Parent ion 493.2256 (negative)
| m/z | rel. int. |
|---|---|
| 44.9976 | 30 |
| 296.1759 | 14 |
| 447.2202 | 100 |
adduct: [M+HCOO]-
neutral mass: 448.2275
formula: C26H29FN4O2
fragments: 447.2202 C26H28FN4O2-, 296.1759 C18H22N3O-
neutral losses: CH2O2 (formic acid from the adduct) to 447.2202
groups: amide, tertiary amine, benzene ring, pyrimidine, aryl fluoride
smiles: CC(C)c1nc2c(c(=O)n1CC(=O)NCc1ccc(F)cc1)CCN(Cc1ccccc1)C2
instrument: Orbitrap ID-X
collision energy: 20% (normalized)
